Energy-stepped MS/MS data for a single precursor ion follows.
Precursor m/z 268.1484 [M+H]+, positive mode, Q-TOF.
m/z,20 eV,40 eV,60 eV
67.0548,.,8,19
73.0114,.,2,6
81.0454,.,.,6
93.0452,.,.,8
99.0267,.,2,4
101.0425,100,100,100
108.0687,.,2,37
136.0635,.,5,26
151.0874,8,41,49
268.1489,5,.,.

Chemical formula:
C13H21N3OS
Annotation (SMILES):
CC(C)c1cc(C(=O)NCC2CCCS2)nn1C
